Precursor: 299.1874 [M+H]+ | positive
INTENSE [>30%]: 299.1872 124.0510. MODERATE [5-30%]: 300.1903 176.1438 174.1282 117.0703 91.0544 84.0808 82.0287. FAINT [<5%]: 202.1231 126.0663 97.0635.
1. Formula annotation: C17H22N4O
2. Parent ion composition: C17H23N4O+
3. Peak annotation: 176.1438 C12H18N+, 174.1282 C12H16N+, 124.0510 C5H6N3O+, 117.0703 C9H9+, 91.0544 C7H7+
4. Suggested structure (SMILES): Cn1ncc(C(=O)N2CCCCC2Cc2ccccc2)c1N
5. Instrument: Bruker timsTOF Pro 2
6. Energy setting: stepped 20/40/60 eV
7. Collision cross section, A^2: 169.8
